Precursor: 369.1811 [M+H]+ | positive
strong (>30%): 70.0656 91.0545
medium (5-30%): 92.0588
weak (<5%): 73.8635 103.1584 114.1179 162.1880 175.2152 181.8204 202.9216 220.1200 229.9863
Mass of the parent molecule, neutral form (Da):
368.1736
Elemental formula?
C21H24N2O4
Formula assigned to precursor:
C21H25N2O4+
Label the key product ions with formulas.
220.1200 C12H16N2O2+, 91.0545 C7H7+, 70.0656 C4H8N+
What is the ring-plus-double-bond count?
11
Elucidated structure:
O=C(C1CCCN1C(=O)Cc1ccccc1)N1CCOC(c2ccco2)C1
Instrument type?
Bruker timsTOF Pro 2
Which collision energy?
60 eV
CCS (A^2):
256.0
